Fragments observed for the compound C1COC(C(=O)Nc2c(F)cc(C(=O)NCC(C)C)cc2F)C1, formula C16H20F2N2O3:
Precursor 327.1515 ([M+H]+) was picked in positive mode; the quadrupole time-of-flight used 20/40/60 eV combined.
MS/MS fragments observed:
- 327.1520 100 = C16H21F2N2O3+
- 229.1157 82 = C11H15F2N2O+
- 156.0266 58 = C7H4F2NO+
- 130.0473 23 = C6H6F2N+
- 173.0528 22 = C7H7F2N2O+
- 128.0318 11 = C6H4F2N+
- 110.0412 6
- 71.0504 6 = C4H7O+
- 108.0255 4
Ion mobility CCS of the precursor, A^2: 183.3
